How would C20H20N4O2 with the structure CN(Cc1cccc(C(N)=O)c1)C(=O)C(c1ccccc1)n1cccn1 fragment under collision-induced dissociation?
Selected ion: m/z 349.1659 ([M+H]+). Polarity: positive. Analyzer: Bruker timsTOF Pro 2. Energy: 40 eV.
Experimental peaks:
91.054(6%) [C7H7+]
106.065(6%) [C7H8N+]
120.081(7%) [C8H10N+]
132.081(9%) [C9H10N+]
134.060(100%) [C8H8NO+]
146.060(2%) [C9H8NO+]
147.067(2%)
157.075(2%) [C10H9N2+]
163.087(34%) [C9H11N2O+]
167.085(11%)
179.085(4%)
193.065(5%)
207.080(6%)
210.092(9%)
221.060(2%)
236.107(3%) [C16H14NO+]
238.087(3%)
253.133(11%) [C16H17N2O+]
281.128(2%) [C17H17N2O2+]
